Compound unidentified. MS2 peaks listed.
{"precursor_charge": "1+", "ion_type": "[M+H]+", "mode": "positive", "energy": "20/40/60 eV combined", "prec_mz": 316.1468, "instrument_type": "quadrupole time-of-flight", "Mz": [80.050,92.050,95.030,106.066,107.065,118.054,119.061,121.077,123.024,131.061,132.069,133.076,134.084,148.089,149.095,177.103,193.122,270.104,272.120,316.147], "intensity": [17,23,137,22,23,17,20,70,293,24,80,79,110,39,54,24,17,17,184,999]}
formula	C17H18FN3O2
name	3-fluoro-N-{[2-(morpholin-4-yl)pyridin-4-yl]methyl}benzamide
smiles	c1c(CNC(=O)c2cccc(F)c2)ccnc1N1CCOCC1
